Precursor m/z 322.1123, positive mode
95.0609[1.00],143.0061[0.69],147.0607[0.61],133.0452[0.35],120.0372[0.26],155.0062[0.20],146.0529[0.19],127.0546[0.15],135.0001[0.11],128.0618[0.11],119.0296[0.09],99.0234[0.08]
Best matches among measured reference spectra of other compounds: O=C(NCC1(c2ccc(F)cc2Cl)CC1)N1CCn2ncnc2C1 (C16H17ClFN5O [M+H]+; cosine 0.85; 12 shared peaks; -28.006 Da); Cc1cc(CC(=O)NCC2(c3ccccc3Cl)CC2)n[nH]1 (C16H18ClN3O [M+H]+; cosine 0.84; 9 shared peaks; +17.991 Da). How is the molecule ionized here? [M+H]+. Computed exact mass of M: 321.1044. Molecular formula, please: C16H17ClFN3O. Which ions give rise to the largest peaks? 147.0607 C10H8F+, 143.0061 C7H5ClF+, 95.0609 C5H7N2+. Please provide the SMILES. Cc1cc(CC(=O)NCC2(c3ccc(F)cc3Cl)CC2)n[nH]1. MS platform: Bruker timsTOF Pro 2. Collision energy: 60 eV. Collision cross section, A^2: 172.9.
